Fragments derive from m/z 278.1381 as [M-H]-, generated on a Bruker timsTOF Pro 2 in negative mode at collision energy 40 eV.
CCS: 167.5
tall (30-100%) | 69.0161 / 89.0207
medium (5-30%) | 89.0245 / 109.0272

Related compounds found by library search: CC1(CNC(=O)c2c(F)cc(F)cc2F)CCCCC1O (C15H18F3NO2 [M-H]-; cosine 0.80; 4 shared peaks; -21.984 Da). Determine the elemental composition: C13H20F3NO2. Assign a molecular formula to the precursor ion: C13H19F3NO2-. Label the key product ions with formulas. 109.0272 C4H4F3-, 89.0207 C4H3F2-. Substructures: carboxylic acid, tertiary amine, pyrrolidine, trifluoromethyl. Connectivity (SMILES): C1CCCC(CN2CC(C(=O)O)C(C(F)(F)F)C2)C1. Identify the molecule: (3S,4S)-1-(cyclohexylmethyl)-4-(trifluoromethyl)pyrrolidine-3-carboxylic acid.
